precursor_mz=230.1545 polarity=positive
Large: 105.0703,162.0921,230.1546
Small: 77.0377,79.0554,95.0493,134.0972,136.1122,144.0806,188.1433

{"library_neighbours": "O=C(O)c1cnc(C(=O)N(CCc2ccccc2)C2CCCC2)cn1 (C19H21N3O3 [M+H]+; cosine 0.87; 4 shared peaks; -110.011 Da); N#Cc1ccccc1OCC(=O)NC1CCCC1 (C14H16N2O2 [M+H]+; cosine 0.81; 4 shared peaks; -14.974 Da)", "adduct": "[M+H-NH3]+", "candidate_formulas": "C15H22N2O (+2.3 ppm), C12H23FN2O2 (-2.4 ppm), C13H27O2P (-4.4 ppm), C14H27ClO (-5.2 ppm), C8H19FN8 (+8.5 ppm)", "formula": "C15H22N2O", "fragments": "162.0921 C10H12NO+, 136.1122 C9H14N+, 105.0703 C8H9+", "smiles": "c1ccccc1CCN(C)C(=O)CC1(N)CCC1", "name": "2-(1-aminocyclobutyl)-N-methyl-N-(2-phenylethyl)acetamide", "instrument": "Bruker timsTOF Pro 2", "collision_energy": "20 eV", "ccs": "147.4"}
